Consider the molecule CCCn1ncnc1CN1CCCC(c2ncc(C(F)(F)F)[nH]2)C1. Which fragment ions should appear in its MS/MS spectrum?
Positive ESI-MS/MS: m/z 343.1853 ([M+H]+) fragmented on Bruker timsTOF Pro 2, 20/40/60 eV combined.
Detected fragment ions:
m/z 96.0819 ... 7 <C6H10N+> | 143.0423 ... 12 <C6H5F2N2+> | 163.0483 ... 33 <C6H6F3N2+> | 169.0582 ... 3 <C8H7F2N2+> | 189.0643 ... 9 <C8H8F3N2+> | 232.1070 ... 100 <C10H13F3N3+> | 343.1858 ... 52 <C15H22F3N6+>
